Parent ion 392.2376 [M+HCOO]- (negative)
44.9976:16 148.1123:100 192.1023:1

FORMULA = C20H33N3S
SMILES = CCCCc1ccc(NC(=S)NC2CC(C)(C)NC(C)(C)C2)cc1
NAME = N-(4-butylphenyl)-N'-(2,2,6,6-tetramethyl-4-piperidinyl)thiourea
INSTRUMENT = Orbitrap ID-X
COLLISION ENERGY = NCE 60%
